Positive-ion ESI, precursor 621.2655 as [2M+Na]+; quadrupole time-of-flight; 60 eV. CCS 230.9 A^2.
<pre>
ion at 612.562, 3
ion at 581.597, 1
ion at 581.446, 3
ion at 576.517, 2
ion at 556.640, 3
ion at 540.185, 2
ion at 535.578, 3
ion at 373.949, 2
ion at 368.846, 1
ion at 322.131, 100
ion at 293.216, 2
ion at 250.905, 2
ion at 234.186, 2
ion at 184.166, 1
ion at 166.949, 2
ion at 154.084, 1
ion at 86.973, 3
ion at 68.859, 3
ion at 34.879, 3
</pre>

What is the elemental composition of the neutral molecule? C15H17N5O2. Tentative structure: CN1CCCN(C(=O)c2nn[nH]c2-c2ccccc2)CC1=O.
